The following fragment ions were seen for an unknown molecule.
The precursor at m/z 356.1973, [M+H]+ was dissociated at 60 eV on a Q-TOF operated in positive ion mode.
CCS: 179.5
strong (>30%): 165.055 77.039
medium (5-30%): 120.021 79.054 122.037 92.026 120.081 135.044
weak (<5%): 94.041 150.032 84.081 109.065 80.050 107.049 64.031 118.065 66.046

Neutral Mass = 355.1896
Precursor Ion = C20H26N3O3+
Diagnostic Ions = 135.044 = methylenedioxybenzyl or methoxybenzoyl, 77.039 = phenyl
Formula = C20H25N3O3
Smiles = COc1cc(CNCC2CCN(C)C2c2cccnc2)cc2c1OCO2
